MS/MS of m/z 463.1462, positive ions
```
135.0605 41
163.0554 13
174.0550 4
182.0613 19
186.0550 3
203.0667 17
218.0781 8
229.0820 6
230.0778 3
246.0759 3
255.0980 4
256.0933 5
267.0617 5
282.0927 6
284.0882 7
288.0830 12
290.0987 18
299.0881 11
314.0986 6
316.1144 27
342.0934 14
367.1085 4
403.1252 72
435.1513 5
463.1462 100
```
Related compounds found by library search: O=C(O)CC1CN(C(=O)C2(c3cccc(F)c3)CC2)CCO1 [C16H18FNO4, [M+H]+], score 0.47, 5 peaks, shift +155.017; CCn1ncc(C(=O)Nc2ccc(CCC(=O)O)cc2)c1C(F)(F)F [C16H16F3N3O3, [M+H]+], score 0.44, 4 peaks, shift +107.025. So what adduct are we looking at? [M+H]+. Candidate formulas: C26H20F2N2O4 (-0.4 ppm), C13H25ClF6N6OS (-3.0 ppm), C13H24F6N4O5S (+3.8 ppm), C12H27ClN8O7S (-4.9 ppm); 167 CHNOPSFCl formulas within 5 ppm. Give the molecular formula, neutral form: C26H20F2N2O4. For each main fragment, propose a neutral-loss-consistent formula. 403.1252 C24H17F2N2O2+, 342.0934 C19H14F2NO3+, 316.1144 C18H16F2NO2+, 290.0987 C16H14F2NO2+, 203.0667 C13H9F2+. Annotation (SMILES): COC(=O)C1NC(c2ccc(F)cc2)(c2ccc(F)cc2)C2C(=O)N(c3ccccc3)C(=O)C12. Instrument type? Orbitrap ID-X. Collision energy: NCE 20.
